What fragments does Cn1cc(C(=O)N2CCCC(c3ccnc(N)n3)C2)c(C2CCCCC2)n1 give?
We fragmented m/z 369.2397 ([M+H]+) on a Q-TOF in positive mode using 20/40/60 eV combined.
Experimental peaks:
            m/z (Th)    RelativeIntensity           assignment
==============================================================
              95.061                    5              C5H7N2+
             117.059                    2               C8H7N+
             123.056                   19             C6H7N2O+
             132.078                    6
             133.078                    4              C8H9N2+
             145.077                    4              C9H9N2+
             147.093                    3             C9H11N2+
             149.072                    3             C8H9N2O+
             158.085                    3            C10H10N2+
             163.124                    5            C10H15N2+
             173.108                   45            C11H13N2+
             191.119                  100           C11H15N2O+
             205.109                    5           C10H13N4O+
             369.240                   60           C20H29N6O+
Ion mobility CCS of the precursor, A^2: 188.9
